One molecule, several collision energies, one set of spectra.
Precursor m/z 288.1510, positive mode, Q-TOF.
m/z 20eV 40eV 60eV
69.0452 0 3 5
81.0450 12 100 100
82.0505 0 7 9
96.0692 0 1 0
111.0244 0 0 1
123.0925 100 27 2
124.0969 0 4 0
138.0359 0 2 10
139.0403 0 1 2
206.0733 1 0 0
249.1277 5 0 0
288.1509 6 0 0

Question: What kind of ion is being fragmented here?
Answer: [M+H]+
Question: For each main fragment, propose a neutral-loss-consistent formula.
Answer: 81.0450 C4H5N2+
Question: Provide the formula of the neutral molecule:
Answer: C16H18FN3O
Question: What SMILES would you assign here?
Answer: C#CCOc1cc(F)ccc1NCc1nccn1C(C)C
